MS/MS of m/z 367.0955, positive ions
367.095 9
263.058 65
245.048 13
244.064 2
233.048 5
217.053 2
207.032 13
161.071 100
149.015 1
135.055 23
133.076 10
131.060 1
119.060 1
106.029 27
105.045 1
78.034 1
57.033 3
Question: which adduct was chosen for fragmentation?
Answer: [M+H]+
Question: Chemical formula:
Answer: C19H15ClN4O2
Question: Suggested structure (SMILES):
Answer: O=C(c1cccnc1)N1CC(n2nc(-c3ccc(Cl)cc3)ccc2=O)C1
Question: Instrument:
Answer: Orbitrap ID-X
Question: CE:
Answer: 30% (normalized)
